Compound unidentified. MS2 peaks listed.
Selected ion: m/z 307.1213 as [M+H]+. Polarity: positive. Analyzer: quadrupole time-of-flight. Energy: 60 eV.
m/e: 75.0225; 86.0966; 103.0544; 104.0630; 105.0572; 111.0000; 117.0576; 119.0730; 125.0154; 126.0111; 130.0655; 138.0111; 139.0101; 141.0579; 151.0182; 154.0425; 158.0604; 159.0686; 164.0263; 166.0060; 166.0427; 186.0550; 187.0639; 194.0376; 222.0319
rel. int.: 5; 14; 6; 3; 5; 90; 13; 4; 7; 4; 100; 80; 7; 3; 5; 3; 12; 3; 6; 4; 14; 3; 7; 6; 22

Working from [M+H]+: M = 307.1213 - 1.0073 = 306.1140 Da.
Of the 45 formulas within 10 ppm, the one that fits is C16H19ClN2O2 (+1.7 ppm, RDBE 8).
What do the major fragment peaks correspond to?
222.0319 C11H9ClNO2+, loss of C5H11N
166.0427 C9H9ClN+, loss of C7H11NO2
158.0604 C10H8NO+, loss of C6H12ClNO
138.0111 C7H5ClN+, loss of C9H15NO2
130.0655 C9H8N+, loss of C7H12ClNO2
125.0154 C7H6Cl+, loss of C9H14N2O2; chlorobenzyl
117.0576 C8H7N+, loss of C8H13ClNO2
111.0000 C6H4Cl+, loss of C10H16N2O2
86.0966 C5H12N+, loss of C11H8ClNO2
Observed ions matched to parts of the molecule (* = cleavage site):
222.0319 *C(=O)C1CCN(c2cccc(Cl)c2)C1=O
158.0604 *c1cccc(N2CCC(*)C2=O)c1
138.0111 *CN(*)c1cccc(Cl)c1
111.0000 *c1cccc(Cl)c1
Taken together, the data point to O=C(NC1CC1(C)C)C1CCN(c2cccc(Cl)c2)C1=O (C16H19ClN2O2).
